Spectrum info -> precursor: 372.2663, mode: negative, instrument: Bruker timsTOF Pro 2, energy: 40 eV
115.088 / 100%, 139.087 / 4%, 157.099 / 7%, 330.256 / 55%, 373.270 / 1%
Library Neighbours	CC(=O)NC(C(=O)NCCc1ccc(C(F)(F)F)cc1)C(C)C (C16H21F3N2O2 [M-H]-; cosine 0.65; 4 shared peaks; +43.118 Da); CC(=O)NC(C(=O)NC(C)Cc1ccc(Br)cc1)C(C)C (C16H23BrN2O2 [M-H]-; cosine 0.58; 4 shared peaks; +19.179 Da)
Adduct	[M-H]-
Formula	C22H35N3O2
Fragments	330.256 C20H32N3O-, 157.099 C7H13N2O2-, 139.087 C7H11N2O-, 115.088 C5H11N2O-
Smiles	CC(=O)NC(C(=O)NCc1ccccc1CN1CC(C)CC(C)C1)C(C)C
Name	N-({2-[(3,5-dimethylpiperidin-1-yl)methyl]phenyl}methyl)-2-acetamido-3-methylbutanamide
